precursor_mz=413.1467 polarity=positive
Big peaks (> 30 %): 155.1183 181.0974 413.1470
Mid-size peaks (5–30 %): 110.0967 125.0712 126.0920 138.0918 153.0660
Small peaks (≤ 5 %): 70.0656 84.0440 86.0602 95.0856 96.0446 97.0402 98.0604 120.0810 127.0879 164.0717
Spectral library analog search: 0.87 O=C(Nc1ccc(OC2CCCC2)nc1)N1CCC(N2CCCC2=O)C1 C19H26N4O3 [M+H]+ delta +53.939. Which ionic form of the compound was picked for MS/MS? [M+H]+. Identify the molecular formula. C15H23F3N4O4S. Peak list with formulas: 181.0974 C9H13N2O2+; 155.1183 C8H15N2O+; 138.0918 C8H12NO+. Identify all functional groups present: lactam; sulfonamide; urea; piperidine; pyrrolidine; trifluoromethyl. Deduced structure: O=C(NC1CCN(S(=O)(=O)C(F)(F)F)CC1)N1CCC(N2CCCC2=O)C1. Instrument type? Bruker timsTOF Pro 2. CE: 20/40/60 eV combined. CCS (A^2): 271.2.
